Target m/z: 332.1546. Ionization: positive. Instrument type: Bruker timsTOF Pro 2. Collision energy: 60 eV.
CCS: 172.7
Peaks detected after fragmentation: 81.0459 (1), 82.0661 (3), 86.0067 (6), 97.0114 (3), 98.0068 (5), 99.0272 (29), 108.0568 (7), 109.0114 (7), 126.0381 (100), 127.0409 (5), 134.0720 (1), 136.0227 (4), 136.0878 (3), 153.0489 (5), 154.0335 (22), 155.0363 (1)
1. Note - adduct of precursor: [M+H]+
2. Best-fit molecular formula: C16H21N5OS
3. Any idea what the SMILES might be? CC(C)c1scnc1C(=O)N1CCCN(c2cccnn2)CC1
